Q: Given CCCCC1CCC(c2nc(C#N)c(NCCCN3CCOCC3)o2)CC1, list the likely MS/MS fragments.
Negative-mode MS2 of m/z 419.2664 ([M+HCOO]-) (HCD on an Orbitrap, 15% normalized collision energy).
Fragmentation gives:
m/z 44.9976;14 | 325.0620;5 | 354.0995;14 | 373.2593;100
